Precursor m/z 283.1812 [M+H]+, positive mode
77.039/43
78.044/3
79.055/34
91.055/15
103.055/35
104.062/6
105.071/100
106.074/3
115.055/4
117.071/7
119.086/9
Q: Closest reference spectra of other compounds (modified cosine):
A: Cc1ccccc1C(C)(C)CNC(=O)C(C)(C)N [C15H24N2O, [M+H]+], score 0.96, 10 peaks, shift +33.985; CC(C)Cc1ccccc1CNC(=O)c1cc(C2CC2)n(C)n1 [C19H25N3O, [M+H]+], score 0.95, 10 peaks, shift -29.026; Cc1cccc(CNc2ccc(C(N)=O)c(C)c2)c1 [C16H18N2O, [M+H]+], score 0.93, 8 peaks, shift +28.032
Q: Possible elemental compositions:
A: C18H22N2O (+2.5 ppm), C16H27O2P (-3.3 ppm), C17H27ClO (-4.0 ppm); 14 CHNOPSFCl formulas within 10 ppm
Q: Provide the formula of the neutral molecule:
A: C18H22N2O
Q: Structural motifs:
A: urea, benzene ring
Q: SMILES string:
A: c1cccc(CCNC(=O)NCc2ccc(C)cc2)c1C
Q: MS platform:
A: Bruker timsTOF Pro 2
Q: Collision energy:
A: 60 eV
Q: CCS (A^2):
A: 164.6
